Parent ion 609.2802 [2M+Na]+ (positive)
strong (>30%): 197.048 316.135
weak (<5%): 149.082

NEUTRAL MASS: 293.1449
FORMULA: C16H23NO2S
SMILES: Cc1ccc(C)cc1CS(=O)CC(=O)NC1CCCC1
INSTRUMENT: Bruker timsTOF Pro 2
COLLISION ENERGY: 20/40/60 eV combined
CCS: 256.3
